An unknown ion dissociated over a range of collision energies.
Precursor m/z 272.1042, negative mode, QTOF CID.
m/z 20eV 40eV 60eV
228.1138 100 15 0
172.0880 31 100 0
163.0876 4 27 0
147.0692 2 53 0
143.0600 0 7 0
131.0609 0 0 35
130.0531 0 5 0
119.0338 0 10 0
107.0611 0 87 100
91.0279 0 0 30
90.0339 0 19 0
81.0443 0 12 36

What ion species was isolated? [M-H]-. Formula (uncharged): C14H15N3O3. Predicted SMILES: CCC(=O)Nc1cccc(-n2ncc(C(=O)O)c2C)c1.
